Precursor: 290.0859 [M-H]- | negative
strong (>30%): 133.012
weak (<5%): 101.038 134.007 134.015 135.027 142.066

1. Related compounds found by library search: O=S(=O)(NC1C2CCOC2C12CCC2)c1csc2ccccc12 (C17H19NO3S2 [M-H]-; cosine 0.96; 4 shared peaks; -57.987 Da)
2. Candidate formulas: C15H17NO3S (+0.9 ppm), C8H17N7OS2 (-1.5 ppm), C10H20F3NOS2 (-2.3 ppm), C11H17NO8 (-7.7 ppm), C7H13F4N5O3 (-7.8 ppm); 31 CHNOPSFCl formulas within 10 ppm
3. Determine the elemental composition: C15H17NO3S
4. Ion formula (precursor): C15H16NO3S-
5. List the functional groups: carboxylic acid; methoxy; tertiary amine; benzene ring; pyrrolidine; thiophene
6. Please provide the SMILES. COC1(C(=O)O)CCN(Cc2csc3ccccc23)C1
7. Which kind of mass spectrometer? Bruker timsTOF Pro 2
8. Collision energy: 60 eV
9. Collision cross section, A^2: 172.3
